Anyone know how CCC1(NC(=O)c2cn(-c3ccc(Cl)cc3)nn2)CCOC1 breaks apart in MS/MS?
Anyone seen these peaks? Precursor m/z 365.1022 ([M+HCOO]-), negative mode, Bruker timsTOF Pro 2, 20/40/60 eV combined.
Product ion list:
114.035 6
138.094 2
150.011 67
164.015 6
164.999 6
178.017 2 C8H5ClN3-
191.002 5 C9H4ClN2O-
192.009 6
291.091 27
319.096 100 C15H16ClN4O2-
CCS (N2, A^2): 185.6
